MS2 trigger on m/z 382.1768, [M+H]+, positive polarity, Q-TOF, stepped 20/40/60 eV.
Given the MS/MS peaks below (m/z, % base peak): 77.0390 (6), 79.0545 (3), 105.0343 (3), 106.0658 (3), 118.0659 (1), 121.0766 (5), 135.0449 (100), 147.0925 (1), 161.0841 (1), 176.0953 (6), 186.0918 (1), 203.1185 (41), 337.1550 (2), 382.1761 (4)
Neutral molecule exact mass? 381.1689. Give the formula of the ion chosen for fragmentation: C21H24N3O4+. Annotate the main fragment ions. 203.1185 C12H15N2O+, 176.0953 C10H12N2O+, 135.0449 C8H7O2+, 121.0766 C7H9N2+, 77.0390 C6H5+. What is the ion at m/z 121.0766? C7H9N2+. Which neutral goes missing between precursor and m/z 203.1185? C9H9NO3. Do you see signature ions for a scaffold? 135.0449 = methylenedioxybenzyl or methoxybenzoyl, 77.0390 = phenyl. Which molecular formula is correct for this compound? C21H23N3O4. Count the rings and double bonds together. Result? 12. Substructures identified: amide, lactam, aniline nitrogen, benzene ring. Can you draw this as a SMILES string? CC(Nc1ccc(N2CCCC2=O)cc1)C(=O)NCc1ccc2c(c1)OCO2.
